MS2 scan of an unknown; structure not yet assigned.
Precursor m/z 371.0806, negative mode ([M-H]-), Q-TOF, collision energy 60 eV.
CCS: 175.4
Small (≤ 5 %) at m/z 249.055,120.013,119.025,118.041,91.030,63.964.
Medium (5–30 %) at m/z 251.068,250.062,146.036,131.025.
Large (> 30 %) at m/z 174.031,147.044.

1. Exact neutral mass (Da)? 372.0892
2. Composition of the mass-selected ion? C17H15N4O4S-
3. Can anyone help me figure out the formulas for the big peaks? 250.062 C14H8N3O2-; 174.031 C8H4N3O2-; 146.036 C7H4N3O-; 131.025 C7H3N2O-
4. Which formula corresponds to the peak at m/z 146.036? C7H4N3O-
5. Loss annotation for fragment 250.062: C3H7NO2S
6. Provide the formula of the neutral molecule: C17H16N4O4S
7. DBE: 12
8. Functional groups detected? amide; sulfonamide; benzene ring; imidazole
9. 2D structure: O=C(Nc1ccc2[nH]c(=O)[nH]c2c1)c1cccc(S(=O)(=O)NC2CC2)c1
